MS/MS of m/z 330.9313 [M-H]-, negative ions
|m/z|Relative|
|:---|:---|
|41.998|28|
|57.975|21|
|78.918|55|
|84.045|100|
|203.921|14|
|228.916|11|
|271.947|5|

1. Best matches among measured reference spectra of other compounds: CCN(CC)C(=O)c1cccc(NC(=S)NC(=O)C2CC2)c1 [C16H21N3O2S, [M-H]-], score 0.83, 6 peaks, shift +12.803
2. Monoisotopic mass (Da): 331.9386
3. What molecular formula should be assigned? C11H10BrClN2OS
4. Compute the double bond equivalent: 7
5. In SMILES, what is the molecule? O=C(NC(=S)Nc1ccc(Br)c(Cl)c1)C1CC1
6. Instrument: Orbitrap ID-X
7. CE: 60% (normalized)
